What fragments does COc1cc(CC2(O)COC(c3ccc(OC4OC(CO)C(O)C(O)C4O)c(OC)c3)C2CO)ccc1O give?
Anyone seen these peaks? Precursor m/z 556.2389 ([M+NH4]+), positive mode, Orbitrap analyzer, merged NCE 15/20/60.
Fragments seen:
over 30%: m/z 137.0596 [C8H9O2+], 341.1385 [C20H21O5+]
5 to 30%: m/z 103.0539 [C8H7+], 131.0490 [C9H7O+], 163.0753 [C10H11O2+], 174.0678 [C11H10O2+], 175.0755 [C11H11O2+], 187.0754 [C12H11O2+], 189.0910 [C12H13O2+], 217.0861 [C13H13O3+], 311.1280 [C19H19O4+], 323.1280 [C20H19O4+], 359.1488 [C20H23O6+]
up to 5%: m/z 85.0281 [C4H5O2+], 205.0859 [C12H13O3+], 231.0806, 235.0965 [C13H15O4+], 248.0833, 279.1021 [C18H15O3+], 291.1019 [C19H15O3+]
